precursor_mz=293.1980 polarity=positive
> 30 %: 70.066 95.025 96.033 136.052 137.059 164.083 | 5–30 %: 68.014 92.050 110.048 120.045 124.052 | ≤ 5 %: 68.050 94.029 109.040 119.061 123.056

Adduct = [M+H]+
Formula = C15H24N4O2
Smiles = CCOc1cc(N2CCCC2C(=O)N(CC)CC)ncn1
Name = 1-(6-ethoxypyrimidin-4-yl)-N,N-diethylpyrrolidine-2-carboxamide
Instrument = Bruker timsTOF Pro 2
Collision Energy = 60 eV
Ccs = 171.1
